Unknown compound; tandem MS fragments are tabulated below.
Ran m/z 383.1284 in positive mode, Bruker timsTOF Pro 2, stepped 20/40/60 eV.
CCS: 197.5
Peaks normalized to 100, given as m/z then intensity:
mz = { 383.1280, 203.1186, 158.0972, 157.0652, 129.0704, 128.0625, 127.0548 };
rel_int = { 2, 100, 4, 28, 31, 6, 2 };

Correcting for [M+H]+, the parent compound comes out at 383.1284 - 1.0073 = 382.1211 Da.
Of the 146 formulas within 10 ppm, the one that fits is C20H19ClN4O2 (+3.8 ppm, RDBE 13).
Annotated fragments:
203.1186 C12H15N2O+, loss of C8H5ClN2O
158.0972 C11H12N+, loss of C9H8ClN3O2
157.0652 C11H9O+, loss of C9H11ClN4O
129.0704 C10H9+, loss of C10H11ClN4O2
128.0625 C10H8+, loss of C10H12ClN4O2
Taken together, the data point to NC(=O)Cc1cccc2c1CCN(Cc1nc(-c3cccc(Cl)c3)no1)C2 (C20H19ClN4O2).
Caveat: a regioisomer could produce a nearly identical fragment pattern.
